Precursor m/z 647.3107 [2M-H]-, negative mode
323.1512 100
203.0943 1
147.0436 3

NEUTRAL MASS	324.1586
FORMULA	C18H20N4O2
SMILES	O=c1cc(CN2CCCOC(c3ccccc3)C2)[nH]c2ccnn12
INSTRUMENT	Bruker timsTOF Pro 2
COLLISION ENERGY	stepped 20/40/60 eV
CCS	255.0
